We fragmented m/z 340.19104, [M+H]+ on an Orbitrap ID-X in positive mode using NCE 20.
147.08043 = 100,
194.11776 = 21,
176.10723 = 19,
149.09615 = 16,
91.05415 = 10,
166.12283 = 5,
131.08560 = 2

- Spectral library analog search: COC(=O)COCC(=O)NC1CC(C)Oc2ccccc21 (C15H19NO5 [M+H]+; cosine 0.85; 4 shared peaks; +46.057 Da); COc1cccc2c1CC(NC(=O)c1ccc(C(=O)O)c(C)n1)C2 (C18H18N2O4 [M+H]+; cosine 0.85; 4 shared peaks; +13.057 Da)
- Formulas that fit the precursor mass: C21H25NO3 (+0.9 ppm), C18H26FNO4 (-2.4 ppm), C13H29N3O5S (+2.9 ppm), C15H26N5O2P (+4.0 ppm); 16 CHNOPSFCl formulas within 5 ppm
- Which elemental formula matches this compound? C21H25NO3
- Major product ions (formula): 194.11776 C11H16NO2+, 176.10723 C11H14NO+, 149.09615 C10H13O+, 147.08043 C10H11O+, 91.05415 C7H7+
- Notable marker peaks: 91.05415 = benzyl/tropylium
- Give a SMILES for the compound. CC(O)(CCc1ccccc1)C(=O)NC1CCCOc2ccccc21
